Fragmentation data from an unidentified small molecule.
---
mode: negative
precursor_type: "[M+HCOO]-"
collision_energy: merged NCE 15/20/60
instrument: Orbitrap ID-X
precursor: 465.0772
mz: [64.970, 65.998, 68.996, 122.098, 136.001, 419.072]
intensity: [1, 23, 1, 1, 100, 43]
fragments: 419.072 C17H18F3N2O3S2-, 136.001 C4HF3NO-, 65.998 C3NO-
formula: C17H19F3N2O3S2
rdbe: 8
smiles: Cc1sc(-c2cc(C(F)(F)F)on2)cc1S(=O)(=O)NCCC1=CCCCC1
name: N-[2-(CYCLOHEX-1-EN-1-YL)ETHYL]-2-METHYL-5-[5-(TRIFLUOROMETHYL)-1,2-OXAZOL-3-YL]THIOPHENE-3-SULFONAMIDE
